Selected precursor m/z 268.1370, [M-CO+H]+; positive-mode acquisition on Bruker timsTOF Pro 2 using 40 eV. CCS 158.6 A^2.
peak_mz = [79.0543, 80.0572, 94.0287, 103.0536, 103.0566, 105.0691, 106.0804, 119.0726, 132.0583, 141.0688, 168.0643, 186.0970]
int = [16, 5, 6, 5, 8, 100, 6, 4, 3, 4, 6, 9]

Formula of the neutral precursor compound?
C15H21NO3S
Q: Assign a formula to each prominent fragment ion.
119.0726 C8H9N+; 105.0691 C8H9+; 103.0566 C5H11S+; 103.0536 C8H7+; 79.0543 C6H7+
What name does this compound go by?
2,3-dimethyl-4-[2-(3-methylphenyl)acetyl]-1lambda6-thiomorpholine-1,1-dione
Structure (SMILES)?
Cc1cccc(CC(=O)N2CCS(=O)(=O)C(C)C2C)c1
